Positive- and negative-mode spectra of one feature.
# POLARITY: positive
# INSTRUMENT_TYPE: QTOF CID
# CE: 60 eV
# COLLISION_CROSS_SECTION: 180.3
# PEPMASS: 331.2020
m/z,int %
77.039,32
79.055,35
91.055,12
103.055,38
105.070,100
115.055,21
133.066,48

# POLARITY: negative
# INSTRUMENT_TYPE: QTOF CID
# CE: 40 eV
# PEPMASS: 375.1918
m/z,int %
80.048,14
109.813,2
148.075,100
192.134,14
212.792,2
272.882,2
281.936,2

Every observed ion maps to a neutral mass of 330.1947 from 331.2020 as [M+H]+, 330.1936 from 375.1918 as [M+HCOO]-.
FORMULA	C19H26N2O3
FRAGMENTS	from the [M+H]+ precursor, 133.066 C9H9O+, 105.070 C8H9+, 103.055 C8H7+, 79.055 C6H7+, 77.039 C6H5+
SMILES	CCc1ccccc1C(=O)N1CCC(C2OCCC2C(N)=O)CC1
